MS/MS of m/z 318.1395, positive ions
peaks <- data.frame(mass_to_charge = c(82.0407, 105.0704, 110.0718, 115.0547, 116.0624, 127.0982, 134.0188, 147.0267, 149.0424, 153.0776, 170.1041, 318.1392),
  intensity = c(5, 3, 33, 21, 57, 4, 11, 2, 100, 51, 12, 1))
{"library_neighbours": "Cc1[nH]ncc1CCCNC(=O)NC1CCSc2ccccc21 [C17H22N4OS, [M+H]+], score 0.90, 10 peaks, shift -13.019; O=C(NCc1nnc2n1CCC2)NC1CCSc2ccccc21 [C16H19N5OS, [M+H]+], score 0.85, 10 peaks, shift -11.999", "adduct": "[M+H]+", "neutral_mass": "317.1310", "candidate_formulas": "C15H25ClNO2P (+3.4 ppm), C15H19N5OS (+3.8 ppm), C14H18F3N3O2 (-9.1 ppm); 40 CHNOPSFCl formulas within 10 ppm", "formula": "C15H19N5OS", "groups": "urea, thioether, benzene ring", "name": "1-(3,4-dihydro-2H-1-benzothiopyran-4-yl)-3-[3-(1H-1,2,4-triazol-3-yl)propyl]urea", "smiles": "O=C(NCCCc1nc[nH]n1)NC1CCSc2ccccc21", "instrument": "Bruker timsTOF Pro 2", "collision_energy": "20/40/60 eV combined", "ccs": "176.6"}
